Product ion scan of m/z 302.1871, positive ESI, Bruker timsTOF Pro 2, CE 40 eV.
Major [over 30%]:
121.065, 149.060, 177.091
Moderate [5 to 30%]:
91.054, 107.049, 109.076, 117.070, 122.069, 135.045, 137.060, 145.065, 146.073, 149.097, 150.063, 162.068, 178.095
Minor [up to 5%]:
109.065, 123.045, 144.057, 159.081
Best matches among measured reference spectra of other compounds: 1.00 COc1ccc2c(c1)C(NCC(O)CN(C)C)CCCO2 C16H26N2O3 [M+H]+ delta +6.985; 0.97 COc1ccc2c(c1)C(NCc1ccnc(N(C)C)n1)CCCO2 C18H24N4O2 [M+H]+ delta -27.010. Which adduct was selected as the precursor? [M+H]+. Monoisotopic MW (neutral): 301.1790. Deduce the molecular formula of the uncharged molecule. C17H23N3O2. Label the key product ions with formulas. 177.091 C11H13O2+; 149.097 C10H13O+; 149.060 C9H9O2+; 121.065 C8H9O+; 109.076 C6H9N2+. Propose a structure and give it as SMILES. COc1ccc2c(c1)C(NCCCn1cccn1)CCCO2.
